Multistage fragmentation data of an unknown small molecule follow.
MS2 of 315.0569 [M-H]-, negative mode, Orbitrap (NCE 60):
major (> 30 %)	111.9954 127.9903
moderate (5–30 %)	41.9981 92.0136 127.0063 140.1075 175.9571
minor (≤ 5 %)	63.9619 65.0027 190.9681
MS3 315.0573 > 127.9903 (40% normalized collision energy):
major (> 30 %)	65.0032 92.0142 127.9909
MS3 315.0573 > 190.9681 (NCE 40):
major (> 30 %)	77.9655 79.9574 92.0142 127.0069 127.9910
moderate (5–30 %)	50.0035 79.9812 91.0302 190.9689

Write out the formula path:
C13H16ClN2O3S- -(C8H12O)-> C5H4ClN2O2S-
Formula: C13H17ClN2O3S
Smiles: CC1(C)CCCC1C(=O)NS(=O)(=O)c1cncc(Cl)c1
